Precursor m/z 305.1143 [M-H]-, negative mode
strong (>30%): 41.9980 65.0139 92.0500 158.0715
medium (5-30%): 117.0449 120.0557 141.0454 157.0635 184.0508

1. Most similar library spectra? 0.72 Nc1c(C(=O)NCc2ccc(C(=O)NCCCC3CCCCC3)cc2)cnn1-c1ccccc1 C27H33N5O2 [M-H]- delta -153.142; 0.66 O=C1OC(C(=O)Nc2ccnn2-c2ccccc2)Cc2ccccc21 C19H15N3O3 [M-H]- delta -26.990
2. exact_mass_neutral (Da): 306.1229
3. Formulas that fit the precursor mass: C12H22ClF3O3 (+2.0 ppm), C12H19FN2O6 (-3.7 ppm), C16H14N6O (-4.4 ppm); 20 CHNOPSFCl formulas within 5 ppm
4. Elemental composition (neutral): C16H14N6O
5. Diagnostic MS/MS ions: 41.9980 = cyanate
6. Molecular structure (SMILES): Nc1c(C(=O)NN=Cc2cccnc2)cnn1-c1ccccc1
7. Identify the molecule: 5-amino-1-phenyl-N'-(3-pyridinylmethylene)-1H-pyrazole-4-carbohydrazide
8. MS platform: Orbitrap ID-X
9. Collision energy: NCE 60%
